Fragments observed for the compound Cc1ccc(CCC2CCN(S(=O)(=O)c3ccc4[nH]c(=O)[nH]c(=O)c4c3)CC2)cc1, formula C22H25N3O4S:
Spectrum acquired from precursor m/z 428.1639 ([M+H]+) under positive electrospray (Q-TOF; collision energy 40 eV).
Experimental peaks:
82.0652 34
84.0810 43
85.0883 53
105.0673 6
157.0991 6
161.0338 41
163.0418 6
172.0981 6
177.0311 16
177.0380 5
202.1597 100
204.1685 5
204.1786 16
224.9975 26
254.1720 7
254.1883 9
CCS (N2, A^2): 208.4
